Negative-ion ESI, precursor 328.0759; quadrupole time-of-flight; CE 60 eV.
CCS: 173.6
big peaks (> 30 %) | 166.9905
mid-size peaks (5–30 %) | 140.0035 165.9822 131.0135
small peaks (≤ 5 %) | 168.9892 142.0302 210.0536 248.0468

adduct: [M-H]-
formula: C15H17ClFNO4
fragments: 166.9905 C8H4ClO2-, 165.9822 C8H3ClO2-, 140.0035 C7H5ClO-, 131.0135 C8H3O2-
smiles: COc1ccc(Cl)cc1CC(=O)N1CCC(CF)(C(=O)O)C1
